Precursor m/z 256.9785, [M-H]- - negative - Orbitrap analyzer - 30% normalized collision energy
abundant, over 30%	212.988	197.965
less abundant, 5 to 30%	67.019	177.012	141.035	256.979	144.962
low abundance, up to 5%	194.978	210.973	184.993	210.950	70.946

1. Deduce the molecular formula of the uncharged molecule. C11H8Cl2O3
2. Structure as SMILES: O=C(O)C1CC1C(=O)c1ccc(Cl)c(Cl)c1
